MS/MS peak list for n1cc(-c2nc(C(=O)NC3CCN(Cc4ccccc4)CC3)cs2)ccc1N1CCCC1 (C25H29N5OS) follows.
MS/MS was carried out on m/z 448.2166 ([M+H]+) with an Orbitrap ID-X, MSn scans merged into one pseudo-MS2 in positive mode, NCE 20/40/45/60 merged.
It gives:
91.054 | 100;
448.216 | 84;
174.128 | 65;
65.038 | 19;
276.080 | 6;
186.103 | 4;
348.116 | 3;
172.112 | 3;
275.096 | 3;
257.085 | 3;
82.065 | 2;
322.137 | 2;
341.142 | 2
